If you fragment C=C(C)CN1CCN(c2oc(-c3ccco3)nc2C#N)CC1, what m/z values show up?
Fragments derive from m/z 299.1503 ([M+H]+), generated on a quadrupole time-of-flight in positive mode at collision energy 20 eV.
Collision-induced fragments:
m/z = 299.151 intensity = 100 assignment = C16H19N4O2+
m/z = 244.096 intensity = 39 assignment = C12H12N4O2+
m/z = 149.083 intensity = 20 assignment = C7H9N4+
m/z = 243.089 intensity = 19 assignment = C12H11N4O2+
m/z = 185.072 intensity = 8 assignment = C11H9N2O+
m/z = 215.094 intensity = 2 assignment = C11H11N4O+
m/z = 216.077 intensity = 2 assignment = C11H10N3O2+
